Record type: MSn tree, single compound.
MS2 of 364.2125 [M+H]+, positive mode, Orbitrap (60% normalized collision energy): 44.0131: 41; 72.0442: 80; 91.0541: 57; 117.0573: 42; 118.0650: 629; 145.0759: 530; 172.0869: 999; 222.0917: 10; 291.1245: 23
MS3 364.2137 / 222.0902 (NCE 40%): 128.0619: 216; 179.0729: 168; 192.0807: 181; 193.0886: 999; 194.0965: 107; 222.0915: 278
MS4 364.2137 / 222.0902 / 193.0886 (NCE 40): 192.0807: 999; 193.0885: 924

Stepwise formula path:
C21H26N5O+, minus C6H14N4 gives C15H12NO+, minus CHO gives C14H11N+
- So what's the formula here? C21H25N5O
- Can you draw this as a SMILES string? CCN(CC)C(=O)c1ccc(NCc2ccc(-n3cncn3)c(C)c2)cc1
- Proposed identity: N,N-diethyl-4-({[3-methyl-4-(1H-1,2,4-triazol-1-yl)phenyl]methyl}amino)benzamide
